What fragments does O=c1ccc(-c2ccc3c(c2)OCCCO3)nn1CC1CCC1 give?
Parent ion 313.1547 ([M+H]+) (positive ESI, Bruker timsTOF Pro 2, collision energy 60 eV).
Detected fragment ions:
77.039/0.340(C6H5+) 103.055/0.249(C8H7+) 104.050/0.277 107.013/0.482(C6H3O2+) 108.045/0.208 119.061/0.189(C7H7N2+) 131.061/0.552(C8H7N2+) 147.056/1.000(C8H7N2O+) 159.056/0.371(C9H7N2O+) 175.051/0.215(C9H7N2O2+) 176.060/0.265(C9H8N2O2+) 204.054/0.238(C10H8N2O3+)
CCS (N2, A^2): 179.8
